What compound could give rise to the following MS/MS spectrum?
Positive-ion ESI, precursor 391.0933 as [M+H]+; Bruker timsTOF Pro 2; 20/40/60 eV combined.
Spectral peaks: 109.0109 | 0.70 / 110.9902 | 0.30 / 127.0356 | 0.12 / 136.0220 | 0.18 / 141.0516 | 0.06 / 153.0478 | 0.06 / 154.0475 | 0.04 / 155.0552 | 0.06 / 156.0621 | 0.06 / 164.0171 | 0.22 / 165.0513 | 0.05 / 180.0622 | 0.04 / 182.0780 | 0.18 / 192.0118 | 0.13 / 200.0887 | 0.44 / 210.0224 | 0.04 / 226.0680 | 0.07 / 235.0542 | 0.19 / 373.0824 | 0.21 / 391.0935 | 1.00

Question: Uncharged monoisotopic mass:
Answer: 390.0850
Question: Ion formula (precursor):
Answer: C19H17F2N2O3S+
Question: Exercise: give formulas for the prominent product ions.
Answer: 373.0824 C19H15F2N2O2S+; 200.0887 C10H12F2NO+; 192.0118 C9H6NO2S+; 182.0780 C10H10F2N+; 136.0220 C7H6NS+
Question: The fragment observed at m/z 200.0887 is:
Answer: C10H12F2NO+
Question: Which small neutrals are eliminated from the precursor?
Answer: H2O (water) to 373.0824
Question: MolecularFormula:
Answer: C19H16F2N2O3S
Question: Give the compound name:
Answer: 1-[2-(2,4-difluorophenyl)morpholin-4-yl]-2-[2-(thiophen-2-yl)-1,3-oxazol-4-yl]ethan-1-one
Question: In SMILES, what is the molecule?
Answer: O=C(Cc1coc(-c2cccs2)n1)N1CCOC(c2ccc(F)cc2F)C1
